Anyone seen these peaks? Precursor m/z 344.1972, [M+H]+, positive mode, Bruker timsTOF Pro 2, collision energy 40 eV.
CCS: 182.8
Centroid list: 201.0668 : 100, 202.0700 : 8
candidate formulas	C19H25N3O3 (+1.0 ppm), C17H27F2N3S (+1.6 ppm), C11H29N5O5S (+2.9 ppm), C15H31ClFNO4 (-7.7 ppm), C12H30N3O6P (+7.9 ppm); 38 CHNOPSFCl formulas within 10 ppm
formula	C19H25N3O3
precursor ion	C19H26N3O3+
smiles	COc1cn(-c2ccccc2)nc1C(=O)N1CCCC(C)(OC)CC1
name	4-methoxy-1-(4-methoxy-1-phenyl-1H-pyrazole-3-carbonyl)-4-methylazepane
